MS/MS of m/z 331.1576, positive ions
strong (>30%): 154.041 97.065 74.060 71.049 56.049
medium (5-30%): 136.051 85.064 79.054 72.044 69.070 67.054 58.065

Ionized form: [M+H]+. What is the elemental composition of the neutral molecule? C14H20F2N4O3. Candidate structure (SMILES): Cn1ncc(NC(=O)N2CCOC(C3CCCO3)C2)c1C(F)F. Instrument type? Orbitrap ID-X. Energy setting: NCE 60%.
